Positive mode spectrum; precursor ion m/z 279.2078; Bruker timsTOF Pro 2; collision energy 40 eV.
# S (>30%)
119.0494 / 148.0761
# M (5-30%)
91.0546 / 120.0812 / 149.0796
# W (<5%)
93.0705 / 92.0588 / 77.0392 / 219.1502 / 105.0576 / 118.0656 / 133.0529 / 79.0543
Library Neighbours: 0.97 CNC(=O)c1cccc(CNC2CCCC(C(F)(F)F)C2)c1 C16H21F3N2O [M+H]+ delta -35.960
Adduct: [M+H]+
Neutral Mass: 278.1994
Candidate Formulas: C14H31O3P (-2.0 ppm), C15H31ClO2 (-2.6 ppm), C16H26N2O2 (+3.9 ppm), C11H24F2N6 (-9.1 ppm); 9 CHNOPSFCl formulas within 10 ppm
Formula: C16H26N2O2
Diagnostic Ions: 91.0546 = benzyl/tropylium
Smiles: CNC(=O)c1cccc(CN(CC(C)(C)O)C(C)C)c1
